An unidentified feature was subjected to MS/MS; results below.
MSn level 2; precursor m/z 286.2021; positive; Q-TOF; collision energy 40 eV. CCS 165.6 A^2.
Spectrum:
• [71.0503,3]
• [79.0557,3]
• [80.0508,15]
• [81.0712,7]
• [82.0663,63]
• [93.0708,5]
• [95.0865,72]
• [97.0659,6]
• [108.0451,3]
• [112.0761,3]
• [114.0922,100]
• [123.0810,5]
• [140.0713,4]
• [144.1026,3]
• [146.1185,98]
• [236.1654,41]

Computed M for [M+H]+: 286.2021 - 1.0073 = 285.1948
A 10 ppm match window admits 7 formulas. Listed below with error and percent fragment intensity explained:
C15H27NO4 +2.9 ppm, 69%
C13H24FN5O -5.8 ppm, 58%
C15H28ClN3 -8.2 ppm, 19%
C8H24FN7O3 +8.3 ppm, 27%
C10H25F2N5O2 -9.8 ppm, 36%
The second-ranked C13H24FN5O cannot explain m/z 146.1185, whereas C15H27NO4 assigns it as C7H16NO2+.
The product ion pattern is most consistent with C15H27NO4 (mass error +2.9 ppm, RDBE 3).
So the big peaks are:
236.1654 C14H22NO2+, loss of CH6O2
146.1185 C7H16NO2+, loss of C8H12O2
114.0922 C6H12NO+, loss of C9H16O3
95.0865 C7H11+, loss of C8H17NO4
82.0663 C5H8N+, loss of C10H20O4
81.0712 C6H9+, loss of C9H19NO4
80.0508 C5H6N+, loss of C10H22O4
Structural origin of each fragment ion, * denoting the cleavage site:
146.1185 *N1CC(OC)CC1COC
95.0865 *CC1(*)CCCCC1
81.0712 *C1(*)CCCCC1
The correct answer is 2-(1-hydroxycyclohexyl)-1-[(2S,4R)-4-methoxy-2-(methoxymethyl)pyrrolidin-1-yl]ethan-1-one, C15H27NO4, SMILES COCC1CC(OC)CN1C(=O)CC1(O)CCCCC1.
